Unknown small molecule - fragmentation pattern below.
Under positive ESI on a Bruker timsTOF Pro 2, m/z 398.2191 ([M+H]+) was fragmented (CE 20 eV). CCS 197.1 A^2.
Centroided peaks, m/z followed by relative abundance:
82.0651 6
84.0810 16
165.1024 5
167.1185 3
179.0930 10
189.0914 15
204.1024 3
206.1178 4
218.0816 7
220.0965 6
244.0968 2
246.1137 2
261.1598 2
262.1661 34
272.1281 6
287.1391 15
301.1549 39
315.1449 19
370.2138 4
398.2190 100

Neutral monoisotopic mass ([M+H]+): 398.2191 - 1.0073 = 397.2118 Da
Considering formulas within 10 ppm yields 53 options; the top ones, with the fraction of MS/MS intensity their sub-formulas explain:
C21H27N5O3 +1.1 ppm, 100%
C21H35NO2S2 +2.3 ppm, 92%
C16H28ClN9O +3.2 ppm, 100%
C15H28N9O2P +3.7 ppm, 100%
Tie-break: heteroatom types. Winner C21H27N5O3 (+1.1 ppm, RDBE 11); runner-up C16H28ClN9O needs more element kinds.
Product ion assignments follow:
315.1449 C16H19N4O3+, loss of C5H9N
262.1661 C13H20N5O+, loss of C8H8O2
218.0816 C12H12NO3+, loss of C9H16N4
189.0914 C12H13O2+, loss of C9H15N5O
179.0930 C8H11N4O+, loss of C13H17NO2
84.0810 C5H10N+, loss of C16H18N4O3; tetrahydropyridinium (piperidine type)
82.0651 C5H8N+, loss of C16H20N4O3
Fragment-to-structure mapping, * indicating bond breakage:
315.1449 *n1nnc(C(=O)N2CCCC2c2cccc3c2OCCO3)c1C
262.1661 *C1CCCN1C(=O)c1nnn(C2CCNCC2)c1C
189.0914 *CCCC(*)c1cccc2c1OCCO2
84.0810 *C1CCNCC1
Pretty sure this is Cc1c(C(=O)N2CCCC2c2cccc3c2OCCO3)nnn1C1CCNCC1 - formula checks out as C21H27N5O3.
